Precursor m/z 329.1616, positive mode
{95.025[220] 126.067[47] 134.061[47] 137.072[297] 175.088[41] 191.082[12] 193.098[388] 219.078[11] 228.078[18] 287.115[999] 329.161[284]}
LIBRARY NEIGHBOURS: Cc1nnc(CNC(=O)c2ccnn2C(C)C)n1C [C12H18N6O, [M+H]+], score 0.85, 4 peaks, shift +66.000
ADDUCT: [M+H]+
CANDIDATE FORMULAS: C17H20N4O3 (+2.4 ppm), C16H24O7 (+6.5 ppm), C14H21F5N2O (-9.4 ppm); 44 CHNOPSFCl formulas within 10 ppm
FORMULA: C17H20N4O3
SMILES: CNC(=O)C1CN(C(=O)c2ccnn2C(C)C)c2ccccc2O1
INSTRUMENT: Bruker timsTOF Pro 2
COLLISION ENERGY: 20 eV
CCS: 172.4
